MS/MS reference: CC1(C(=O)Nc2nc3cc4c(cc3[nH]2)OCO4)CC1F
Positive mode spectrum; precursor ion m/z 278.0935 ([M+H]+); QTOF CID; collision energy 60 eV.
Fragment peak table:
73.0457 | 74,
91.0301 | 38,
93.0452 | 50,
103.0297 | 35,
119.0246 | 33,
119.0479 | 32,
120.0562 | 91,
146.0351 | 100,
148.0513 | 95,
155.0612 | 39,
161.0349 | 62,
162.0424 | 28,
174.0300 | 59,
176.0459 | 56,
177.0529 | 36,
214.0612 | 28
